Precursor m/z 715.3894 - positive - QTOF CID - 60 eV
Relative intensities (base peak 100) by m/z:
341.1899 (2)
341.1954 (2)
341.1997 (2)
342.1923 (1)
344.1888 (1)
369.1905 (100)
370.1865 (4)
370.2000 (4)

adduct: [2M+Na]+
neutral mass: 346.2005
formula: C18H26N4O3
fragments: 369.1905 C18H26N4NaO3+
